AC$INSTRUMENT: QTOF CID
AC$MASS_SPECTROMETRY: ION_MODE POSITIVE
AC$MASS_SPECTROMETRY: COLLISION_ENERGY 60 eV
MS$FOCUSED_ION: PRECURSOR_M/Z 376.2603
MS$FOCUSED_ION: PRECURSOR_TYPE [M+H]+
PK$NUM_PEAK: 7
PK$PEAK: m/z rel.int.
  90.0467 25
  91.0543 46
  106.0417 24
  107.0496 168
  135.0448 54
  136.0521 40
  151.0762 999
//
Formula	C21H33N3O3
Rdbe	7
Smiles	COc1ccc(CNC(=O)CN2CCC(N3CCCCC3)CC2)cc1OC
